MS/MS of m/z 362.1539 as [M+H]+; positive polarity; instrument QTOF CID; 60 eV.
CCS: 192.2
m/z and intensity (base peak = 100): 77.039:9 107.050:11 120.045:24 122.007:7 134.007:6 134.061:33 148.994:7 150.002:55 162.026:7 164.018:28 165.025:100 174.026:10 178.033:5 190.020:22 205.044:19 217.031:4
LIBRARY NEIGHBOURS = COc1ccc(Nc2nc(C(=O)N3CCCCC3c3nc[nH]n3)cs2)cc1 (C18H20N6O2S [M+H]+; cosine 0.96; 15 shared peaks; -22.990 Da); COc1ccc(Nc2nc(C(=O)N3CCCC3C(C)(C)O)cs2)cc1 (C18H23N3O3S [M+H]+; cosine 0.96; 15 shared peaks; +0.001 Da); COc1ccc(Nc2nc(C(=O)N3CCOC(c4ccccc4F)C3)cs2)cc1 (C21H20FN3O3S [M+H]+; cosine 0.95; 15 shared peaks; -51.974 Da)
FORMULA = C18H23N3O3S
PRECURSOR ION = C18H24N3O3S+
FRAGMENTS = 165.025 C8H7NOS+; 164.018 C8H6NOS+; 150.002 C7H4NOS+
GROUPS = amide; methoxy; aniline nitrogen; benzene ring; morpholine; thiazole
SMILES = O1CC(C)(C)N(C(=O)c2csc(Nc3ccc(OC)cc3)n2)CC1C
